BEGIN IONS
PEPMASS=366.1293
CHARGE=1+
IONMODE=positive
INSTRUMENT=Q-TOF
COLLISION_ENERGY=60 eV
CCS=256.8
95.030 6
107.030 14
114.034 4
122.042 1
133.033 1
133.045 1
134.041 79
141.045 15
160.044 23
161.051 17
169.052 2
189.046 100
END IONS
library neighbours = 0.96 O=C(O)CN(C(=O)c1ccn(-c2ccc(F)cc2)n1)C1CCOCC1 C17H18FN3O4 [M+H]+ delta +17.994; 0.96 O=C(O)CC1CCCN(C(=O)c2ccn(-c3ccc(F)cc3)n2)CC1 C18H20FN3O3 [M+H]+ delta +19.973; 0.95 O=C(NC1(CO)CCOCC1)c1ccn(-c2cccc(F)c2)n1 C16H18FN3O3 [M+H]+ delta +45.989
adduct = [M+H]+
neutral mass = 365.1209
formula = C17H20FN3O3S
fragments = 189.046 C10H6FN2O+, 161.051 C9H6FN2+, 95.030 C6H4F+
smiles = CS(=O)(=O)CC1CCCN(C(=O)c2ccn(-c3ccc(F)cc3)n2)C1
